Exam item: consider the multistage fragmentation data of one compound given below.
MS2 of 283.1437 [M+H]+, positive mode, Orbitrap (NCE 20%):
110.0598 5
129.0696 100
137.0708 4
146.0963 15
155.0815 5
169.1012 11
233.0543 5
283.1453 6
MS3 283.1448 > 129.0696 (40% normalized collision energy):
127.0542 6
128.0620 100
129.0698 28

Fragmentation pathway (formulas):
C17H19N2O2+ -(C7H10N2O2)-> C10H9+
Formula: C17H18N2O2
Smiles: O=C(NC1C2Cc3ccccc3C21)C1CC(C2CC2)=NO1
